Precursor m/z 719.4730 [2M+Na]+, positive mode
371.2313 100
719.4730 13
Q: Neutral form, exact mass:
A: 348.2413
Q: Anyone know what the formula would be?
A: C20H32N2O3
Q: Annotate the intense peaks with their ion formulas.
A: 371.2313 C20H32N2NaO3+
Q: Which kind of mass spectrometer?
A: Bruker timsTOF Pro 2
Q: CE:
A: 20 eV
Q: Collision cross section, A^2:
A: 271.2
